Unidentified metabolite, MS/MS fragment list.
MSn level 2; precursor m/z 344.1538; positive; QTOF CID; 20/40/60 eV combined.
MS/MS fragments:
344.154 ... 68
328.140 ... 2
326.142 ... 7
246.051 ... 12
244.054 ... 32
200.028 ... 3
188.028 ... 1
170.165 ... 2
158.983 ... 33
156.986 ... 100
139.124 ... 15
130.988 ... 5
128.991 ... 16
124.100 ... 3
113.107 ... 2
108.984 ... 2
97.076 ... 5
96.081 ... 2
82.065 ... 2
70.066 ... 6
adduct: [M+H]+
neutral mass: 343.1463
precursor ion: C16H24ClFN3O2+
formula: C16H23ClFN3O2
groups: amide, alcohol, tertiary amine, benzene ring, piperazine, aryl fluoride, aryl chloride
smiles: CN1CCN(CC(O)CN(C)C(=O)c2cccc(F)c2Cl)CC1
